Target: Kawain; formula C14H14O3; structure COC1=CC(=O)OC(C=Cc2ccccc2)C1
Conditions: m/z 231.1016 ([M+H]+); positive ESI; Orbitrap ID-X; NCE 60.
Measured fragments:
above 30% of base peak	115.054 152.062 153.070 128.062 91.054 129.070
5-30%	169.065 68.997
